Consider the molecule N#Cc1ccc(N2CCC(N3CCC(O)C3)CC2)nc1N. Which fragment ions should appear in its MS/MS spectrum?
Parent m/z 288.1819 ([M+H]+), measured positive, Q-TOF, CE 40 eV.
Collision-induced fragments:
HIGH: 147.0671; 173.0827. MID: 118.0402; 201.1141. LOW: 159.0662; 171.0673; 186.0896; 199.0980.
CCS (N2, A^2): 167.5
